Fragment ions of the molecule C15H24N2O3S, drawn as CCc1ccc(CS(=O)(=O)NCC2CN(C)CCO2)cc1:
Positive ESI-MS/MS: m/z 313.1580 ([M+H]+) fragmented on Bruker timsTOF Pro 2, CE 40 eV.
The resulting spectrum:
91.0550 260 C7H7+
103.0547 31 C8H7+
104.0623 45 C8H8+
117.0705 102 C9H9+
119.0861 999 C9H11+
